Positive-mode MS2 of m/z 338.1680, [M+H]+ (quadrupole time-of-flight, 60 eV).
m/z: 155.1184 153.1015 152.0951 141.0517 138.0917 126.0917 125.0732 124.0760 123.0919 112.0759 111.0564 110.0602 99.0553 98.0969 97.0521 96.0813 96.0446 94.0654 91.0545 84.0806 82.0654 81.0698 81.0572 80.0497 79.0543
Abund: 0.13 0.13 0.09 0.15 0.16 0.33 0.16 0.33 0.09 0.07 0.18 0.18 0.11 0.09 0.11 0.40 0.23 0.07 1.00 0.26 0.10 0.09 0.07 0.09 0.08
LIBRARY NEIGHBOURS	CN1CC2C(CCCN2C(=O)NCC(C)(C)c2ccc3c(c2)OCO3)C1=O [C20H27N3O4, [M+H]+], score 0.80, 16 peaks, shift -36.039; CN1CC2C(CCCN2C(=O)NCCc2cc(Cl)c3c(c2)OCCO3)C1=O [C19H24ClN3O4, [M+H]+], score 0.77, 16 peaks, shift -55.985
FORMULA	C17H21F2N3O2
FRAGMENTS	124.0760 C7H10NO+; 96.0813 C6H10N+; 91.0545 C7H7+
DIAGNOSTIC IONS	91.0545 = benzyl/tropylium, 84.0806 = tetrahydropyridinium (piperidine type)
SMILES	CN1CC2C(CCCN2C(=O)NC(c2ccccc2)C(F)F)C1=O
NAME	rac-(4aR,7aS)-N-(2,2-difluoro-1-phenylethyl)-6-methyl-5-oxo-octahydro-1H-pyrrolo[3,4-b]pyridine-1-carboxamide
